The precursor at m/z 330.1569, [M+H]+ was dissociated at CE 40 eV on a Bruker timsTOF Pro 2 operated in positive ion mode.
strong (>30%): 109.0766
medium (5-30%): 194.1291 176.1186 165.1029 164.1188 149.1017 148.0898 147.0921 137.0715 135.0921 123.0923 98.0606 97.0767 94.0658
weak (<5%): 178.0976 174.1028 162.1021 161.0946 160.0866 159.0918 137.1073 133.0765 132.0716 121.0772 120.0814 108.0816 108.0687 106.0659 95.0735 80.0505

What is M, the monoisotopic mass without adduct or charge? 329.1488
Identify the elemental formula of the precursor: C16H20N5O3+
Which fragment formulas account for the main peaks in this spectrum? 176.1186 C10H14N3+, 164.1188 C9H14N3+, 137.0715 C7H9N2O+, 123.0923 C7H11N2+, 109.0766 C6H9N2+
Give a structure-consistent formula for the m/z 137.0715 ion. C7H9N2O+
To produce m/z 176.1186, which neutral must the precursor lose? C6H6N2O3
Anyone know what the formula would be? C16H19N5O3
From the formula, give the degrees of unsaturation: 10
Which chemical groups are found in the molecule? secondary amine; furan; pyrazole
Resolved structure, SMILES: Cc1nn(C)cc1C1OCCC1NCc1nc(-c2ccco2)no1
Identity: (2R,3S)-2-(1,3-dimethyl-1H-pyrazol-4-yl)-N-{[3-(furan-2-yl)-1,2,4-oxadiazol-5-yl]methyl}oxolan-3-amine
